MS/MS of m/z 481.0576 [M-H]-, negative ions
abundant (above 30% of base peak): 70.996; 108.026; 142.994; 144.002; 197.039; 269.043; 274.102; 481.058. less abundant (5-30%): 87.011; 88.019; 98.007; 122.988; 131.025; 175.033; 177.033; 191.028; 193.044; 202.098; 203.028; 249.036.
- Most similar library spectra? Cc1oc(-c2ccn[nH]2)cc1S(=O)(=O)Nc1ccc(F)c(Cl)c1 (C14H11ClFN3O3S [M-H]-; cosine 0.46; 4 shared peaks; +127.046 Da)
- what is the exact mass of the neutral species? 482.0649
- Formula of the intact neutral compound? C20H20ClFN4O3S2
- Top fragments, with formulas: 274.102 C14H16N3OS-; 144.002 C6H4ClFN-; 108.026 C6H3FN-; 98.007 C4H4NS-; 88.019 C6H2N-
- Structure, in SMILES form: c1c(S(=O)(=O)Nc2cc(F)ccc2Cl)cn(CC(=O)N2CCCC2)c1-c1nc(C)cs1
- Which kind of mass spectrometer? Orbitrap ID-X, MSn scans merged into one pseudo-MS2
- CE: NCE 20/40/60 merged
